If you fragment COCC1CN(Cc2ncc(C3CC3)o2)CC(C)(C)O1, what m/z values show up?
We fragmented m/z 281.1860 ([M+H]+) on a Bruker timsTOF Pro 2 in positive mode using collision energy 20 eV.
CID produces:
DOMINANT: 122.061 [C7H8NO+],172.134 [C9H18NO2+],281.187 [C15H25N2O3+]
INTERMEDIATE: 159.126 [C8H17NO2+],209.129 [C11H17N2O2+]
MINOR: 98.097 [C6H12N+],158.118 [C8H16NO2+],194.118 [C11H16NO2+]
Ion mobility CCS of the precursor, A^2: 169.3
